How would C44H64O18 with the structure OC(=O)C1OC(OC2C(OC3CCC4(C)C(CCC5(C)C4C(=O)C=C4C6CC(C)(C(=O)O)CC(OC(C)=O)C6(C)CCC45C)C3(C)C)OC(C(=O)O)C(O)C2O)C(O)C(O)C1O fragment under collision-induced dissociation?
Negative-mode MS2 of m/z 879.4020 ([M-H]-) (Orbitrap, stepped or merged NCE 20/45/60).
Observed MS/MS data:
(59.0135 23) (71.0135 50) (72.9928 33) (75.0084 28) (85.0292 55) (99.0085 23) (113.0242 100) (193.0349 43)
